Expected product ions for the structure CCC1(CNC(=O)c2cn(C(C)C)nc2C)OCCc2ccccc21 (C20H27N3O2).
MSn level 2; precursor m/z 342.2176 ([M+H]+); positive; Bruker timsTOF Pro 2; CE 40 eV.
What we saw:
big peaks [> 30 %] | 109.0399
mid-size peaks [5–30 %] | 129.0701, 142.0780, 151.0869, 157.1015, 174.1282, 175.1119, 192.1388
